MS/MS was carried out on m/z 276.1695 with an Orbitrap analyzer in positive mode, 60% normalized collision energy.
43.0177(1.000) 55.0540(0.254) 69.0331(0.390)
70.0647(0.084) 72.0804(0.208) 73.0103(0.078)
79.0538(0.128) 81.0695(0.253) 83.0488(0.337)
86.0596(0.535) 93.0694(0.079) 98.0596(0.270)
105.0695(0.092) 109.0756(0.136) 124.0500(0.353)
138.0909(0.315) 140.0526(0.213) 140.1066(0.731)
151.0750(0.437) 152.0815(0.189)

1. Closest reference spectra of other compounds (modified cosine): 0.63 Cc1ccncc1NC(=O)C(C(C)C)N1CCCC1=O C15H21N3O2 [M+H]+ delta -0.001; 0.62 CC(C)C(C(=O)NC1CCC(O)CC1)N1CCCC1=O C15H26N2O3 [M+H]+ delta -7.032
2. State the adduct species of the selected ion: [M+H]+
3. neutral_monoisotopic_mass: 275.1634
4. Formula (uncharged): C15H21N3O2
5. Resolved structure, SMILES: CCc1[nH]nc(NC(=O)c2cc(C(C)C)oc2C)c1C
